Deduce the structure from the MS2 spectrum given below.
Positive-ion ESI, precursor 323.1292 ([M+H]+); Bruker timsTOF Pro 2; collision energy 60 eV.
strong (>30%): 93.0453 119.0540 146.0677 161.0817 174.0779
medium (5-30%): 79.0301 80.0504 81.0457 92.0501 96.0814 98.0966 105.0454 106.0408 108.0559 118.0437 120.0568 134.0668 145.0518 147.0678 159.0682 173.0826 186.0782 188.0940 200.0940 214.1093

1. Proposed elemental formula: C13H18N6O2S
2. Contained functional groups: sulfonamide, piperidine, pyrazole
3. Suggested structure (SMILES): c1(N2CCC(CS(N)(=O)=O)CC2)cncc(-n2cccn2)n1
